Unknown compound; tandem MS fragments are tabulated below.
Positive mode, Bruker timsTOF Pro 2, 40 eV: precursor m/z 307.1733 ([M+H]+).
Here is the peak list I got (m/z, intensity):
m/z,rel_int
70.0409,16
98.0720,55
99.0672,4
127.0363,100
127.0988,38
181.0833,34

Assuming [M+H]+, subtracting the adduct gives 307.1733 - 1.0073 = 306.1660 Da for the neutral.
Even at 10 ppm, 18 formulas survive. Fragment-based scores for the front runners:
C11H26N6S2 0.0 ppm, 100%
C16H20F2N4 +1.4 ppm, 100%
C11H18N10O -1.6 ppm, 100%
Equally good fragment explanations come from C16H20F2N4 and C11H26N6S2. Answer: C16H20F2N4, with +1.4 ppm error and RDBE 8.
Identify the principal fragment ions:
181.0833 C11H11F2+, loss of C5H10N4
127.0988 C5H11N4+, loss of C11H10F2
127.0363 C7H5F2+, loss of C9H16N4
99.0672 C3H7N4+, loss of C13H14F2
98.0720 C4H8N3+, loss of C12H13F2N
70.0409 C2H4N3+, loss of C14H17F2N
Possible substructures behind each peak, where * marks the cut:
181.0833 *C1(c2ccc(F)cc2F)CCCC1
127.0988 *NCc1cnnn1CC
99.0672 *NCc1cnnn1*
98.0720 *c1cnnn1CC
The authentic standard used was 1-(2,4-difluorophenyl)-N-[(1-ethyl-1H-1,2,3-triazol-5-yl)methyl]cyclopentan-1-amine, C16H20F2N4, SMILES CCn1nncc1CNC1(c2ccc(F)cc2F)CCCC1.
